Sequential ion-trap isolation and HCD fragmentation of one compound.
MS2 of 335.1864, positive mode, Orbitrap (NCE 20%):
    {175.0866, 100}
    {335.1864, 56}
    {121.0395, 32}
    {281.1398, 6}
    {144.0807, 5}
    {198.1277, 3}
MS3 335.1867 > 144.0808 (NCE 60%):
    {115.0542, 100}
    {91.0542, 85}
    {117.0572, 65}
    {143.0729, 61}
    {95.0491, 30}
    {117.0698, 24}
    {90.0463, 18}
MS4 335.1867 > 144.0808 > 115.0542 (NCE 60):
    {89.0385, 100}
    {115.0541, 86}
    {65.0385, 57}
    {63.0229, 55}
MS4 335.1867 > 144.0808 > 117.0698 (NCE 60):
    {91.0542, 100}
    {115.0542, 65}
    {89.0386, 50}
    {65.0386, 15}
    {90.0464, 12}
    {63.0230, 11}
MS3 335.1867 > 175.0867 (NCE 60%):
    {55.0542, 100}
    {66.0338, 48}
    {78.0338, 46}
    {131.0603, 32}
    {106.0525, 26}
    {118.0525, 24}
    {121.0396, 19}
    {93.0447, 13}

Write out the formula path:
C20H23N4O+ -(C10H13N3O)-> C10H10N+ -(CH3N)-> C9H7+
C20H23N4O+ -(C10H13N3O)-> C10H10N+ -(CHN)-> C9H9+
C20H23N4O+ -(C10H12N2)-> C10H11N2O+
- Precursor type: [M+H]+
- Based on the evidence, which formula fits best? C20H22N4O
- What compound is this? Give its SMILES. O=C(NCCc1c[nH]c2ccccc12)c1ccc(NCC2CC2)nc1
